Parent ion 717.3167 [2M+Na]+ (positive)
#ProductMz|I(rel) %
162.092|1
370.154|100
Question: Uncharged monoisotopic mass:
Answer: 347.1634
Question: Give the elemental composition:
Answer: C21H21N3O2
Question: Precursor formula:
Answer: C42H42N6NaO4+
Question: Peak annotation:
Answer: 370.154 C21H21N3NaO2+
Question: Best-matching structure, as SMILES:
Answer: C1CCCC1N(C)C(=O)c1nn(-c2ccccc2)c(=O)c2ccccc12
Question: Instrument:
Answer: Bruker timsTOF Pro 2
Question: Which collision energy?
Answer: 40 eV
Question: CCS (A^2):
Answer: 266.4
